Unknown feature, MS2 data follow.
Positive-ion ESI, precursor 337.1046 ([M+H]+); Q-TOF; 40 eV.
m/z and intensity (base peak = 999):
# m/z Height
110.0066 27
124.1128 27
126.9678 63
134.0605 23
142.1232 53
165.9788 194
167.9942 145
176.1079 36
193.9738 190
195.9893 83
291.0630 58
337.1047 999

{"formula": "C16H20N2O2S2", "rdbe": "8", "smiles": "CCC1(CO)CCN(C(=O)c2cnc(-c3ccsc3)s2)CC1", "name": "{4-ethyl-1-[2-(thiophen-3-yl)-1,3-thiazole-5-carbonyl]piperidin-4-yl}methanol"}
